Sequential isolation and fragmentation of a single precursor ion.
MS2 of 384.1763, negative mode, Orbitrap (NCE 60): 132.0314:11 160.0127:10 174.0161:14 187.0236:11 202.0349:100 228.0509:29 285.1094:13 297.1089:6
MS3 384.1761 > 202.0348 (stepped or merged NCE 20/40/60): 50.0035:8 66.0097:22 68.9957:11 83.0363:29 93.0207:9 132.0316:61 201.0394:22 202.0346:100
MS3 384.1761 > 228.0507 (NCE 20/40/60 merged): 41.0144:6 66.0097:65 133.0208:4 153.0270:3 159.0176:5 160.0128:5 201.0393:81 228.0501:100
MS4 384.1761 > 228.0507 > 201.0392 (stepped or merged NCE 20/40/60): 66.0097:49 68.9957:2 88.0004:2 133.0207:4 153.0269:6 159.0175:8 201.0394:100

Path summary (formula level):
C16H21F3N7O- -(C10H18N2O)-> C6H3F3N5-
C16H21F3N7O- -(C8H16N2O)-> C8H5F3N5- -(CHN)-> C7H4F3N4-
ADDUCT: [M-H]-
FORMULA: C16H22F3N7O
SMILES: CCCNC(=O)CN1CCC(Nc2cc(C(F)(F)F)nc3ncnn23)CC1
